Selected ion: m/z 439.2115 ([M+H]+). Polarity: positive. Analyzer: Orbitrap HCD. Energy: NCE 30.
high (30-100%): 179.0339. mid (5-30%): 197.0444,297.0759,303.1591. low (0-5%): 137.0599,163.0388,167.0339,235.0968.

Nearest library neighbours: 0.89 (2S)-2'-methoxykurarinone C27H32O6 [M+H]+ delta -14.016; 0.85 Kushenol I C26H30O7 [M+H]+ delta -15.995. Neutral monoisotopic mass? 438.2042. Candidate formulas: C26H30O6 (0.0 ppm), C18H31F5O6 (+0.3 ppm), C14H31ClN10O2S (+0.4 ppm), C18H32ClFN4O5 (-0.7 ppm), C17H24F2N10O2 (-2.2 ppm); 73 CHNOPSFCl formulas within 5 ppm. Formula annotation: C26H30O6. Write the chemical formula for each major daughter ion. 303.1591 C18H23O4+, 297.0759 C17H13O5+, 179.0339 C9H7O4+. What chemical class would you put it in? Flavonoids / Flavans. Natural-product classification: Shikimates and Phenylpropanoids / Flavonoids. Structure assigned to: Kurarinone. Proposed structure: C=C(C)C(CC=C(C)C)Cc1c(O)cc(OC)c2c1OC(c1ccc(O)cc1O)CC2=O. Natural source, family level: Fabaceae.
